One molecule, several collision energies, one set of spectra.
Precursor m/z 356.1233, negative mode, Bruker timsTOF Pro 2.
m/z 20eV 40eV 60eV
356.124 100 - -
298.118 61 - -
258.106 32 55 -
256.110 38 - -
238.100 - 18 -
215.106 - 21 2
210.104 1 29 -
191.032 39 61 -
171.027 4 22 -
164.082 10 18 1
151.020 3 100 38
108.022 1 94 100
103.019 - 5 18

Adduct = [M-H]-
Formula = C16H18F3N3O3
Name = N-[3-(propan-2-yl)-1H-pyrazol-5-yl]-2-[2-(2,2,2-trifluoroethoxy)phenoxy]acetamide
Smiles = CC(C)c1cc(NC(=O)COc2ccccc2OCC(F)(F)F)[nH]n1
